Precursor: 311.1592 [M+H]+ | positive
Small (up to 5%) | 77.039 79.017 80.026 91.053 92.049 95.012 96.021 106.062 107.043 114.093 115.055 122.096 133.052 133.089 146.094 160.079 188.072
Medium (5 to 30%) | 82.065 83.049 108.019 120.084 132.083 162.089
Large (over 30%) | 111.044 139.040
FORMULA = C15H22N2O5
FRAGMENTS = 139.040 C7H7O3+, 133.052 C8H7NO+, 120.084 C8H10N+, 114.093 C6H12NO+, 111.044 C6H7O2+, 92.049 C6H6N+, 83.049 C5H7O+, 82.065 C5H8N+
SMILES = CNC(=O)C1(COC)CCCN1C(=O)c1ccc(COC)o1
NAME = 2-(methoxymethyl)-1-[5-(methoxymethyl)furan-2-carbonyl]-N-methylpyrrolidine-2-carboxamide
INSTRUMENT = Bruker timsTOF Pro 2
COLLISION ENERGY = 60 eV
CCS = 170.5
